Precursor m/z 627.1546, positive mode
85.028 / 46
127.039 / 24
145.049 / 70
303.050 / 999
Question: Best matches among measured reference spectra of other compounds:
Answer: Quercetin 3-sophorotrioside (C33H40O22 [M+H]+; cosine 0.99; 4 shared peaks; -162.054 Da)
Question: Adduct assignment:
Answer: [M+H]+
Question: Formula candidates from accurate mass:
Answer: C27H30O17 (-1.6 ppm), C27H21F3N8O7 (-1.9 ppm), C22H27FN10O7S2 (-2.6 ppm), C36H32ClO4PS (+4.1 ppm); 564 CHNOPSFCl formulas within 5 ppm
Question: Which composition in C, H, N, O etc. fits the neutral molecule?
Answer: C27H30O17
Question: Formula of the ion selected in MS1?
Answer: C27H31O17+
Question: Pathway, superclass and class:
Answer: Shikimates and Phenylpropanoids / Flavonoids / Flavonols
Question: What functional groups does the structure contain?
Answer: phenol; alcohol; glycoside; benzene ring
Question: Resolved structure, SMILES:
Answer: O=c1c(OC2OC(CO)C(O)C(O)C2OC2OC(CO)C(O)C(O)C2O)c(-c2ccc(O)c(O)c2)oc2cc(O)cc(O)c12
Question: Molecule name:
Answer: Baimaside
Question: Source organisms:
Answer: Equisetum arvense, Warburgia stuhlmannii and others
Question: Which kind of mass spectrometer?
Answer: Orbitrap ID-X
Question: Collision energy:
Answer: 15% (normalized)
